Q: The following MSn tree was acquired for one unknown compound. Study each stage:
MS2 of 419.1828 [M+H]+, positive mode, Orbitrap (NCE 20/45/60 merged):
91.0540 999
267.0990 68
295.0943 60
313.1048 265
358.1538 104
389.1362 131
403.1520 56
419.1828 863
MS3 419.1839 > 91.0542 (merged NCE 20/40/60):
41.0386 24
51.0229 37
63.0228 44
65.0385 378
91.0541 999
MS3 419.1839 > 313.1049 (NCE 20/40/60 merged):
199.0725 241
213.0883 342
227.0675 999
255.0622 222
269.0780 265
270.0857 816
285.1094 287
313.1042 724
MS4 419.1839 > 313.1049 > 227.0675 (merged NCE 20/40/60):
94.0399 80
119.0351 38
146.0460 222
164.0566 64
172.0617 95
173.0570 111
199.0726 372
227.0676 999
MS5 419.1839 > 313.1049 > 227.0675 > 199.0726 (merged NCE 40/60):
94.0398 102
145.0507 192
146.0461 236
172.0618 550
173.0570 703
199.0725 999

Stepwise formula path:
C22H23N6O3+ -(C15H16N6O3)-> C7H7+
C22H23N6O3+ -(C8H10)-> C14H13N6O3+
{"formula": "C22H22N6O3", "smiles": "COc1cc(Nc2nc(NCc3ccccc3)c3nccnc3n2)cc(OC)c1OC"}
